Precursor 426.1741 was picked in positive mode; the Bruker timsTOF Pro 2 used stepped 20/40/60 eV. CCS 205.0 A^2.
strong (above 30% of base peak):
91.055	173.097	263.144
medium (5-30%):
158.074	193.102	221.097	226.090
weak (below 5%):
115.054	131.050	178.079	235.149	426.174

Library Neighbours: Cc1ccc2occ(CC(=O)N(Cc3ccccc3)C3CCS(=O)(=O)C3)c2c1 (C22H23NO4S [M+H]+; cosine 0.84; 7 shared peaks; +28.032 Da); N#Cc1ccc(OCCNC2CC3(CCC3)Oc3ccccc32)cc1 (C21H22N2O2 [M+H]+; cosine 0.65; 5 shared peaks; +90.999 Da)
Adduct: [M+H]+
Formula: C24H27NO4S
Fragments: 226.090 C11H16NO2S+, 173.097 C12H13O+, 158.074 C11H10O+, 131.050 C9H7O+, 115.054 C9H7+, 91.055 C7H7+
Diagnostic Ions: 91.055 = benzyl/tropylium
Rdbe: 12
Groups: amide; sulfone; benzene ring; furan
Smiles: CC(C)c1ccc2occ(CC(=O)N(Cc3ccccc3)C3CCS(=O)(=O)C3)c2c1
Name: N-benzyl-N-(1,1-dioxo-1lambda6-thiolan-3-yl)-2-[5-(propan-2-yl)-1-benzofuran-3-yl]acetamide
